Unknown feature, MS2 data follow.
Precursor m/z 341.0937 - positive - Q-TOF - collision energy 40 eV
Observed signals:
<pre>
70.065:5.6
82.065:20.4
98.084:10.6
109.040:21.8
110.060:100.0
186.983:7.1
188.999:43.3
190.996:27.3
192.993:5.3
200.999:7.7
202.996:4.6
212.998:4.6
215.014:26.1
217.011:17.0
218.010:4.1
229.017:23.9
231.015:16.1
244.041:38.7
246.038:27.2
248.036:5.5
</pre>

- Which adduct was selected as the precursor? [M+H]+
- Molecular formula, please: C15H18Cl2N4O
- Enter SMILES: c1(C)oc(CN2CCN(c3ncc(Cl)cc3Cl)CC2)nc1C
- Identity: 1-(3,5-dichloropyridin-2-yl)-4-[(4,5-dimethyl-1,3-oxazol-2-yl)methyl]piperazine
